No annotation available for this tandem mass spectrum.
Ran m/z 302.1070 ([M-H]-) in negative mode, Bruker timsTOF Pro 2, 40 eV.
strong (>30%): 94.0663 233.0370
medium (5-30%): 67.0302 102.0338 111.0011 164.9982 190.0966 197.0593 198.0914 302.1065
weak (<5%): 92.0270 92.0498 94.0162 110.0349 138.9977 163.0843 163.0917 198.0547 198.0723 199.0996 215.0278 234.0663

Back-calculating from [M-H]-, 302.1070 + 1.0073 yields a neutral mass of 303.1143 Da.
Within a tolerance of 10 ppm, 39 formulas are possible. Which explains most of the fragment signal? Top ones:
C16H18ClN3O +1.4 ppm, 97%
C14H17N5OS -3.6 ppm, 91%
C15H23Cl2NO -4.6 ppm, 71%
C17H13N5O +7.5 ppm, 81%
Since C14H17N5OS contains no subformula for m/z 164.9982, and C16H18ClN3O yields C8H4ClNO-, the latter is preferred.
Record: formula C16H18ClN3O; mass accuracy +1.4 ppm; RDBE 9; chosen by fragment support.
The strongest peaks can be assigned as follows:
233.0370 C11H8ClN3O-, loss of C5H9
164.9982 C8H4ClNO-, loss of C8H13N2
111.0011 C6H4Cl-, loss of C10H13N3O
94.0663 C6H8N-, loss of C10H9ClN2O
67.0302 C3H3N2-, loss of C13H14ClNO
We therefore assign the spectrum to O=C(NC(c1cccc(Cl)c1)C1CCCC1)c1cc[nH]n1, a compound of formula C16H18ClN3O.
